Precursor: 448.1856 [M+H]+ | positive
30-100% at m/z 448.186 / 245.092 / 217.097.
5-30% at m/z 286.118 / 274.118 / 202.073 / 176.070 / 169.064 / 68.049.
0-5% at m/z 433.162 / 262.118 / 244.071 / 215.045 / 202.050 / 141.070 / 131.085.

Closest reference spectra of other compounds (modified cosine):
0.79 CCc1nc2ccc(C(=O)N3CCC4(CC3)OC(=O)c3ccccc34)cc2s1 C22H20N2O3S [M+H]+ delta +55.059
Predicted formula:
C25H25N3O5
Tentative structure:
COc1ccc(OC)c(-c2cc(C(=O)N3CCC4(CC3)OC(=O)c3ccccc34)n(C)n2)c1
Instrument:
Orbitrap ID-X
Energy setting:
stepped or merged NCE 20/45/60
